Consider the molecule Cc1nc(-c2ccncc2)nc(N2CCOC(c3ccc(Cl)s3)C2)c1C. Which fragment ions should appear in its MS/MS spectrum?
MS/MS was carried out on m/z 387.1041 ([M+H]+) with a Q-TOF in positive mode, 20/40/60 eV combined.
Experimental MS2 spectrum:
105.0451; 9.5
145.0765; 4.0
184.0870; 3.5
185.0933; 3.5
186.1028; 9.8
199.1019; 5.5
200.1081; 11.3
211.0984; 9.5
213.1143; 23.8
225.1137; 3.7
227.1298; 15.3
387.1051; 100.0
CCS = 196.1
